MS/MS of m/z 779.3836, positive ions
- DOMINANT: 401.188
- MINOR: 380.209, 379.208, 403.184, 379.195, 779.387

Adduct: [2M+Na]+
Formula: C20H30N2O3S
Precursor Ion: C40H60N4NaO6S2+
Instrument: Bruker timsTOF Pro 2
Collision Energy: 20 eV
Ccs: 263.2
